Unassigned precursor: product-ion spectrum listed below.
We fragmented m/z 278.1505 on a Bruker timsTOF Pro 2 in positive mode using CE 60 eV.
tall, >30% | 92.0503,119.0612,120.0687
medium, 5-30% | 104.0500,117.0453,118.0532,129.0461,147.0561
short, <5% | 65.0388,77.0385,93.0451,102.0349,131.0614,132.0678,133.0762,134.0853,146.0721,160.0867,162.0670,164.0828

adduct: [M+H]+
neutral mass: 277.1426
formula: C14H19N3O3
smiles: CC(C)CC(NC(=O)c1ccnc2c1CCN2)C(=O)O
name: (2R)-4-methyl-2-({1H,2H,3H-pyrrolo[2,3-b]pyridin-4-yl}formamido)pentanoic acid
